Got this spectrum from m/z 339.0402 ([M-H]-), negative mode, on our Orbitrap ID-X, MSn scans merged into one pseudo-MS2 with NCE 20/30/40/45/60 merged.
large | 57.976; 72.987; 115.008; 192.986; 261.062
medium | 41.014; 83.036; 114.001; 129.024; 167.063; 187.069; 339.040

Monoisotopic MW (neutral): 340.0475
Which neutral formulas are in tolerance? C10H14F2N4O3S2 (-0.2 ppm), C12H15ClF6S (-3.7 ppm), C14H13ClF4O3 (-4.3 ppm); 65 CHNOPSFCl formulas within 5 ppm
What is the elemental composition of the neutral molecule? C10H14F2N4O3S2
Which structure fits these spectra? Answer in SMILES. CS(=O)(=O)Nc1nnc(NC(=O)C2CCCC(F)(F)C2)s1
